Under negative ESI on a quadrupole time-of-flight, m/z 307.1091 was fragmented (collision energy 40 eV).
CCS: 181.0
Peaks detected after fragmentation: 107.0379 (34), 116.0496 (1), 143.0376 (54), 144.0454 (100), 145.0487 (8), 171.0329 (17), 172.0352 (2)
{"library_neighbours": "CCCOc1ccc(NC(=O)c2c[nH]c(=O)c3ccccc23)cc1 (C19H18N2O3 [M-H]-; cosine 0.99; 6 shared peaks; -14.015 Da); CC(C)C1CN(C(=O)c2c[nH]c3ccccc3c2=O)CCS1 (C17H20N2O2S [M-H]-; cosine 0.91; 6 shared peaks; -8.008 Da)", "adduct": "[M-H]-", "formula": "C18H16N2O3", "fragments": "144.0454 C9H6NO-; 143.0376 C9H5NO-; 107.0379 C6H5NO-", "smiles": "CCOc1ccc(NC(=O)c2c[nH]c(=O)c3ccccc23)cc1", "name": "N-(4-ethoxyphenyl)-1-oxo-1,2-dihydroisoquinoline-4-carboxamide"}
